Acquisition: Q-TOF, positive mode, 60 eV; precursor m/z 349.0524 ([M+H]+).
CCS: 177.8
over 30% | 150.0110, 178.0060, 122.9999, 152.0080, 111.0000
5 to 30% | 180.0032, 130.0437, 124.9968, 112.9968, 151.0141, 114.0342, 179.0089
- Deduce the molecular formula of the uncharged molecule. C15H13ClN4O2S
- Which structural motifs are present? amide; benzene ring; aryl chloride
- Which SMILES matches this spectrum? CCc1nnc(NC(=O)c2c(-c3ccccc3Cl)noc2C)s1
